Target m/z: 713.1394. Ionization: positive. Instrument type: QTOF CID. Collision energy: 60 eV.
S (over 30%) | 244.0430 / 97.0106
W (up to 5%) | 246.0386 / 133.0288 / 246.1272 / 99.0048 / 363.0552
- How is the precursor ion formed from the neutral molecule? [2M+H]+
- Molecular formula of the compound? C18H16N2O2S2
- Formula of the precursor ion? C36H33N4O4S4+
- Annotation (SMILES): c1csc(CNC(=O)c2cccc(C(=O)NCc3cccs3)c2)c1
